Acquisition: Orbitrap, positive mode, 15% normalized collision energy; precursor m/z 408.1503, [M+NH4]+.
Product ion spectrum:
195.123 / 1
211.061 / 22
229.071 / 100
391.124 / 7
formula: C16H22O11
smiles: CC1OC(=O)CC2C(C(=O)O)=COC(OC3OC(CO)C(O)C(O)C3O)C12
main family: Oleaceae
